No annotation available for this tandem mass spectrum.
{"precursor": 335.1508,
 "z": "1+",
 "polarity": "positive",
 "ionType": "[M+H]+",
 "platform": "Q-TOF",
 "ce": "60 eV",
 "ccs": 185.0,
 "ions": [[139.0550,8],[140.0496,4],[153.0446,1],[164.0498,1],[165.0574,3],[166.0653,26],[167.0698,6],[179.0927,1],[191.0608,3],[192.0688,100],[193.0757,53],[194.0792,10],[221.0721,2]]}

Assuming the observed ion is [M+H]+, M is 335.1508 - 1.0073 = 334.1435 Da.
10 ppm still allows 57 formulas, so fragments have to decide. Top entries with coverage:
C10H20FN8O2P +1.3 ppm, 98%
C19H18N4O2 +1.6 ppm, 100%
C12H15FN10O +6.3 ppm, 97%
Tied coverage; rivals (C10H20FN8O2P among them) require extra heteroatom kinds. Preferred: C19H18N4O2, +1.6 ppm, RDBE 13.
Fragment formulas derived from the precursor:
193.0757 C13H9N2+, loss of C6H10N2O2
192.0688 C13H8N2+, loss of C6H11N2O2
166.0653 C12H8N+, loss of C7H11N3O2
140.0496 C10H6N+, loss of C9H13N3O2
This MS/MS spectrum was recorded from CC1C(=O)NCCN1C(=O)c1cccc(Nc2ccc(C#N)cc2)c1, which has the formula C19H18N4O2.
